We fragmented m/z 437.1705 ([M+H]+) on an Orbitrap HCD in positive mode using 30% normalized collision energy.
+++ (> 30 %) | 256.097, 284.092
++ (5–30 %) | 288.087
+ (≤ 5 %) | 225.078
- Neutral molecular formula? C24H24N2O6
- Structure, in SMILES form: COc1ccc(OC)c(NC(=O)c2ccc(C(=O)Nc3cc(OC)ccc3OC)cc2)c1
